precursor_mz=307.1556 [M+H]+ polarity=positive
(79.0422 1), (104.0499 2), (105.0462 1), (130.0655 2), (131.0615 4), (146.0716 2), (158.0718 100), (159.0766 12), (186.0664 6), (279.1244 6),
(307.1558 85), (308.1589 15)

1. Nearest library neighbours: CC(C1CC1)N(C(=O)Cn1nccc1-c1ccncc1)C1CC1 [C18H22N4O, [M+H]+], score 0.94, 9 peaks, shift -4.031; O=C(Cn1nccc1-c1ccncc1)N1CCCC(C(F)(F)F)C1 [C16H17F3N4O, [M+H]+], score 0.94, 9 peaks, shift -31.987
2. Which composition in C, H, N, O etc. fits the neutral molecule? C18H18N4O
3. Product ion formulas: 279.1244 C16H15N4O+, 186.0664 C10H8N3O+, 158.0718 C9H8N3+
4. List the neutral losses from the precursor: C2H4 (ethylene) to 279.1244
5. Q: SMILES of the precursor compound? CCN(C(=O)Cn1nccc1-c1ccncc1)c1ccccc1
6. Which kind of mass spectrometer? Bruker timsTOF Pro 2
7. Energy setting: 20/40/60 eV combined
8. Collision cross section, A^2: 182.8
